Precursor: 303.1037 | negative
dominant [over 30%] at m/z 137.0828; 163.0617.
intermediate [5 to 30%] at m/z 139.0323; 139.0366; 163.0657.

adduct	[M-H]-
formula	C13H16N6OS
smiles	O=C(NCc1nc(C2CC2)n[nH]1)Nc1nc2c(s1)CCC2
name	1-{4H,5H,6H-cyclopenta[d][1,3]thiazol-2-yl}-3-[(3-cyclopropyl-1H-1,2,4-triazol-5-yl)methyl]urea
instrument	Bruker timsTOF Pro 2
collision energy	stepped 20/40/60 eV
ccs	178.3
